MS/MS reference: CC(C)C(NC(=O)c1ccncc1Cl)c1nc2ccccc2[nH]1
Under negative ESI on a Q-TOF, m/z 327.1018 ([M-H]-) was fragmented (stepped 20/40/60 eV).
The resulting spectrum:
117.0454 44 C7H5N2-;
142.0410 33 C8H4N3-;
155.0012 38 C6H4ClN2O-;
171.0930 540 C11H11N2-;
186.1035 23 C11H12N3-;
214.0988 466 C12H12N3O-;
327.1024 1000 C17H16ClN4O-
